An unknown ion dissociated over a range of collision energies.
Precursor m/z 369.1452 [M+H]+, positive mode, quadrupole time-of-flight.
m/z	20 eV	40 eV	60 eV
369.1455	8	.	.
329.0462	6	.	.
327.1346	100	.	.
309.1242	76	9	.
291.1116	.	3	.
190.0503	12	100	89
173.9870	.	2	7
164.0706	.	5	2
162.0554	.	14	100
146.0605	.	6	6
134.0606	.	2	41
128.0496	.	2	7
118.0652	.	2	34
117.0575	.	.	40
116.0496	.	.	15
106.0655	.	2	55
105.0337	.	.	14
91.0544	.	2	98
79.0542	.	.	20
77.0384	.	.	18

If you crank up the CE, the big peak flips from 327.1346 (C18H19N2O4+) to 162.0554 (C9H8NO2+).
{"formula": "C20H20N2O5", "smiles": "CC(=O)OCCc1cccc(NC(=O)c2cccc(N3CCOC3=O)c2)c1"}
